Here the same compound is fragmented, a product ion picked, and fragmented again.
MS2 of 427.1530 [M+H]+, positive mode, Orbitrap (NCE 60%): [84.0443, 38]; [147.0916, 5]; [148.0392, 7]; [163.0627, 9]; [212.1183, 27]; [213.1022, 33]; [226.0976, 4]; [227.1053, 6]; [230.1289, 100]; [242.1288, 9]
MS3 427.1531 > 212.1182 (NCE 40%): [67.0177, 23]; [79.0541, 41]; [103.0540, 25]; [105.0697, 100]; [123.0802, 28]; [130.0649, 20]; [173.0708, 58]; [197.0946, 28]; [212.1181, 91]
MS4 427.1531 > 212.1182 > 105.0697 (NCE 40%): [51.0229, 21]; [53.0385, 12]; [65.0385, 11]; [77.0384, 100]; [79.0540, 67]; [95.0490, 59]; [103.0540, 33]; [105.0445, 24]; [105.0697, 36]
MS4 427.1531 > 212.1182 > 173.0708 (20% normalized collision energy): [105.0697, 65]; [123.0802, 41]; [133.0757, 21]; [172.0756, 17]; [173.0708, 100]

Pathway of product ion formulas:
C22H24ClN4O3+ -(C9H10ClNO3)-> C13H14N3+ -(C5H5N3)-> C8H9+
FORMULA	C22H23ClN4O3
SMILES	COc1ccc(NC(=O)Cn2c(Nc3cc(C)cc(C)c3)nc(C)cc2=O)cc1Cl
